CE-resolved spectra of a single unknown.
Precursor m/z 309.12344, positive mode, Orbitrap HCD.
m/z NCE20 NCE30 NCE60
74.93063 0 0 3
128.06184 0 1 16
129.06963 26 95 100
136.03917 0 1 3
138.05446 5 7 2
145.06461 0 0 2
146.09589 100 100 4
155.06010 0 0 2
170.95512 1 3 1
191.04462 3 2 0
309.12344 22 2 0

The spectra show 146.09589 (C10H12N+) as the strongest signal at low energy, with 129.06963 (C10H9+) taking its place at high energy.
Question: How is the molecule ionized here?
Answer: [M+H-H2O]+
Question: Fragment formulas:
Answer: 146.09589 C10H12N+; 129.06963 C10H9+; 128.06184 C10H8+
Question: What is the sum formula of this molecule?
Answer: C18H18N2O4
Question: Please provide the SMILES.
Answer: O=C(NCC1(O)CCc2ccccc21)Nc1ccc2c(c1)OCO2
